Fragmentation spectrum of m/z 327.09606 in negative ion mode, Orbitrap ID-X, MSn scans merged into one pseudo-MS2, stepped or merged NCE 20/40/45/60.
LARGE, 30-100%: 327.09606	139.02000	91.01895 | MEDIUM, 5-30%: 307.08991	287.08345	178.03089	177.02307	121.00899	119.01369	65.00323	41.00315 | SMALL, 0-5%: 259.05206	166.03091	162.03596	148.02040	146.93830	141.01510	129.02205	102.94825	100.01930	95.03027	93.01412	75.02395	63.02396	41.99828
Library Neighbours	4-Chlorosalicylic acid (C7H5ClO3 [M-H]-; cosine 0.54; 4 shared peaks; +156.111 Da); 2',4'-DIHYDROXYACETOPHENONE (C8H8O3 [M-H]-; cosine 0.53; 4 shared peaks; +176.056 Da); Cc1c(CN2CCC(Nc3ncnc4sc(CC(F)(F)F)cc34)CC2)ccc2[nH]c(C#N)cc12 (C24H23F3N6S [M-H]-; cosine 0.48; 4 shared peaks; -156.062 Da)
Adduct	[M-H]-
Candidate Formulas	C15H15F3N2O3 (-0.4 ppm), C10H16ClF3N6O (+2.2 ppm), C23H17Cl (+4.4 ppm); 39 CHNOPSFCl formulas within 5 ppm
Formula	C15H15F3N2O3
Fragments	307.08991 C15H13F2N2O3-; 178.03089 C9H5FNO2-; 177.02307 C9H4FNO2-; 121.00899 C7H2FO-; 119.01369 C7H3O2-; 91.01895 C6H3O-; 65.00323 C4HO-; 41.00315 C2HO-
Smiles	N1(C2CC2)CCN(C(=O)c2cc(O)ccc2C(F)(F)F)CC1=O
